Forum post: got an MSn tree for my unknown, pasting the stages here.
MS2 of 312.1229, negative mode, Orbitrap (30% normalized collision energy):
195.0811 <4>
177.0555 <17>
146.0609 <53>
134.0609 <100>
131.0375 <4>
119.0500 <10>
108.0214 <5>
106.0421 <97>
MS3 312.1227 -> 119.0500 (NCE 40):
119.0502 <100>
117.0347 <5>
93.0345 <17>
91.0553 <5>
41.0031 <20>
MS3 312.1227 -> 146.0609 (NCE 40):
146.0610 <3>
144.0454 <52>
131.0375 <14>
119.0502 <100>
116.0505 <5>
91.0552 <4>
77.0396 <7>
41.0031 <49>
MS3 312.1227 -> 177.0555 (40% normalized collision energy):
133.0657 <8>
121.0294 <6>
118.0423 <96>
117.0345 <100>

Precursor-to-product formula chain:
C18H18NO4- -(C10H11NO3)-> C8H7O-
C18H18NO4- -(C9H10O3)-> C9H8NO-
C18H18NO4- -(C8H9NO)-> C10H9O3-
- Give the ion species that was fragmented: [M-H]-
- Deduce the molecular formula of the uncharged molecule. C18H19NO4
- Classification: Amino acids, peptides, and analogues
- Tentative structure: O=C(c1ccccc1)N(C)C(Cc1ccccc1OC)C(=O)O
